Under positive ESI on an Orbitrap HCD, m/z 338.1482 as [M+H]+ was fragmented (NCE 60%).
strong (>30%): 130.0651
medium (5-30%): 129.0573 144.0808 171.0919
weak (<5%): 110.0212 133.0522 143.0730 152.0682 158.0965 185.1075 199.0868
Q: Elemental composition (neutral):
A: C17H18F3N3O
Q: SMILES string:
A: CC1CN(C(=O)c2ccnc3ccccc23)CCN1CC(F)(F)F
